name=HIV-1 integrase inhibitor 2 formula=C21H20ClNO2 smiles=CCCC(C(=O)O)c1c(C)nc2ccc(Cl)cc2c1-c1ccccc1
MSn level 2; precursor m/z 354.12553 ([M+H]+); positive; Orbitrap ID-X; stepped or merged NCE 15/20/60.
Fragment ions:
ions:
- {mz: 231.10429, height: 4, annotation: "C17H13N+"}
- {mz: 251.04950, height: 4}
- {mz: 252.05731, height: 3, annotation: "C16H11ClN+"}
- {mz: 253.06538, height: 5}
- {mz: 265.06532, height: 26}
- {mz: 266.07307, height: 19, annotation: "C17H13ClN+"}
- {mz: 278.07349, height: 9, annotation: "C18H13ClN+"}
- {mz: 280.08897, height: 24, annotation: "C18H15ClN+"}
- {mz: 294.06815, height: 3, annotation: "C18H13ClNO+"}
- {mz: 296.04742, height: 6, annotation: "C17H11ClNO2+"}
- {mz: 308.12047, height: 18, annotation: "C20H19ClN+"}
- {mz: 310.06328, height: 16, annotation: "C18H13ClNO2+"}
- {mz: 354.12526, height: 100, annotation: "C21H21ClNO2+"}
